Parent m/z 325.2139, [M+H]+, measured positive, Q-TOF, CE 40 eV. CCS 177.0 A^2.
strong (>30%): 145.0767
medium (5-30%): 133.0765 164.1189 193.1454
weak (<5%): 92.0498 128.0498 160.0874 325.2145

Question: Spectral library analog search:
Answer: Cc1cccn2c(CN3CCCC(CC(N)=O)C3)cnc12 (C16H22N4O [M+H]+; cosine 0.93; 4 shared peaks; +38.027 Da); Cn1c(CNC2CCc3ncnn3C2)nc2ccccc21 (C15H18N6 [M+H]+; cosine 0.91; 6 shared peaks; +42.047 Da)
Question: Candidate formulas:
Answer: C18H24N6 (+1.2 ppm), C14H29FN2O5 (+1.8 ppm), C17H28F4O (-3.1 ppm), C13H30FN4O2P (-7.5 ppm), C18H29FN2S (+9.5 ppm); 23 CHNOPSFCl formulas within 10 ppm
Question: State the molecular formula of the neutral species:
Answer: C18H24N6
Question: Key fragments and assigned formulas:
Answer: 193.1454 C10H17N4+; 145.0767 C9H9N2+; 133.0765 C8H9N2+
Question: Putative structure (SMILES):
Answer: c1cccc2nc(CNC3CCc4nc(C(C)C)nn4C3)n(C)c12
